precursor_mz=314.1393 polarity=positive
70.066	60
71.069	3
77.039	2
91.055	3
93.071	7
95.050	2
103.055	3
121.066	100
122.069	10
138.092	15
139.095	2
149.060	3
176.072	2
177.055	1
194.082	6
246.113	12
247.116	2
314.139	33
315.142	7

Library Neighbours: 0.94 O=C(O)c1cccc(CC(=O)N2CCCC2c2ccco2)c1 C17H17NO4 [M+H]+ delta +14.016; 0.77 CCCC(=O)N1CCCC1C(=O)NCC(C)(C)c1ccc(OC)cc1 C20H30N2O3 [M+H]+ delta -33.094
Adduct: [M+H]+
Neutral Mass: 313.1314
Formula: C18H19NO4
Smiles: O=C(O)c1ccc(CCC(=O)N2CCCC2c2ccco2)cc1
Name: 4-{3-[2-(furan-2-yl)pyrrolidin-1-yl]-3-oxopropyl}benzoic acid
Instrument: Bruker timsTOF Pro 2
Collision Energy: 20 eV
Ccs: 174.6
